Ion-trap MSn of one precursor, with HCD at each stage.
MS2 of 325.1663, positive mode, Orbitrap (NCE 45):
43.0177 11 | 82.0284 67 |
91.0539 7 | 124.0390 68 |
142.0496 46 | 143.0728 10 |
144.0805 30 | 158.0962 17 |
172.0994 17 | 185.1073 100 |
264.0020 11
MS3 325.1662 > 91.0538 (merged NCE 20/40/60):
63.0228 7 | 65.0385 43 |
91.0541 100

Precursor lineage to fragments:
C18H21N4O2+ -(C11H14N4O2)-> C7H7+
Question: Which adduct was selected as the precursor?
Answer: [M+H]+
Question: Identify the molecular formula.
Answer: C18H20N4O2
Question: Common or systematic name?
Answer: 3,5-dimethyl-N-{2-[4-(1-methyl-1H-pyrazol-4-yl)phenyl]ethyl}-1,2-oxazole-4-carboxamide
Question: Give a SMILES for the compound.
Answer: Cc1noc(C)c1C(=O)NCCc1ccc(-c2cnn(C)c2)cc1
